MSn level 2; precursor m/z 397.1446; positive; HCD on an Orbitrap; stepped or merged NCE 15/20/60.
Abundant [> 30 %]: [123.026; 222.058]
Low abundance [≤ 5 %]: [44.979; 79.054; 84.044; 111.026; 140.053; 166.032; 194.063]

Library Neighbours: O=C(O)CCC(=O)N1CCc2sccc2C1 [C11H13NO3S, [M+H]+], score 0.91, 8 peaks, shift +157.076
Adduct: [M+H]+
Neutral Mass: 396.1368
Candidate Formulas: C15H22F6O5 (+0.5 ppm), C19H20N6O2S (+1.2 ppm), C16H21FN6O3S (-1.7 ppm); 75 CHNOPSFCl formulas within 5 ppm
Formula: C19H20N6O2S
Fragments: 222.058 C11H12NO2S+, 140.053 C7H10NS+, 123.026 C7H7S+, 84.044 C4H6NO+, 79.054 C6H7+
Smiles: Cn1nnnc1-c1cccc(NC(=O)CCC(=O)N2CCc3sccc3C2)c1
